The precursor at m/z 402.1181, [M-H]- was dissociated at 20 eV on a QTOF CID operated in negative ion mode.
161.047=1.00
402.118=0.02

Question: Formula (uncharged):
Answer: C19H16F3N5O2
Question: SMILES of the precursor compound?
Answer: NC(=O)c1cnn2c(C(=O)NC3(c4cccc(C(F)(F)F)c4)CCC3)ccnc12
